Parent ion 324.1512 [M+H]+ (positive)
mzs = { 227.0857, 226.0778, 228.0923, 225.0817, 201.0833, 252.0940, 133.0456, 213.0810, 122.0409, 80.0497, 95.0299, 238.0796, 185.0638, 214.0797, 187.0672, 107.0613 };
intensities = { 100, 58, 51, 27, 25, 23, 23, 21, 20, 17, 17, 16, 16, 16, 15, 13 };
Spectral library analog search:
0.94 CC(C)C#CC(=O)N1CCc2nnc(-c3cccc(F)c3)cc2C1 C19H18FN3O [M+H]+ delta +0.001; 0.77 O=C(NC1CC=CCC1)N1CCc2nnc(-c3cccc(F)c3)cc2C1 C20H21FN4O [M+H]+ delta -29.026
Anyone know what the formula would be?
C19H18FN3O
Annotated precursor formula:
C19H19FN3O+
What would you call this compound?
1-[3-(4-fluorophenyl)-5H,6H,7H,8H-pyrido[4,3-c]pyridazin-6-yl]-4-methylpent-2-yn-1-one
Output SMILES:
CC(C)C#CC(=O)N1CCc2nnc(-c3ccc(F)cc3)cc2C1
Instrument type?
Bruker timsTOF Pro 2
CE:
60 eV
Collision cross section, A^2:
187.6
